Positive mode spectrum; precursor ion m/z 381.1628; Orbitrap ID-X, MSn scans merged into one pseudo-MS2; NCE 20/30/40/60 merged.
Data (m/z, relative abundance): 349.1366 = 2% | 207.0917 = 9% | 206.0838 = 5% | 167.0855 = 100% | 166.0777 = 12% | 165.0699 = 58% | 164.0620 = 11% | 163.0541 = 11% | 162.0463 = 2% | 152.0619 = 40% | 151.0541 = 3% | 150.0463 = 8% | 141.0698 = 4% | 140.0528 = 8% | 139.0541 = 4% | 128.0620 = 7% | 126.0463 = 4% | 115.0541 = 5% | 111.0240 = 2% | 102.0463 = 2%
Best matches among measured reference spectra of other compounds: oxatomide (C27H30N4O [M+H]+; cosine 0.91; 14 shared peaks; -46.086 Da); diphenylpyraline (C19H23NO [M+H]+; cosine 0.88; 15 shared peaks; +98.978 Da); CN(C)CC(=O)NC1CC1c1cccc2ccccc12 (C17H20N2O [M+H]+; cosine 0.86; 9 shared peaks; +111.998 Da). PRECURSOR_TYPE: [M+H]+. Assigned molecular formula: C22H24N2O2S. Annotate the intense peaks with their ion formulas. 167.0855 C13H11+, 166.0777 C13H10+, 165.0699 C13H9+. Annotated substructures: methoxy, urea, benzene ring, thiophene. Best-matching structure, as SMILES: c1cccc(C(NC(=O)NCC(OC)c2ccc(C)s2)c2ccccc2)c1.
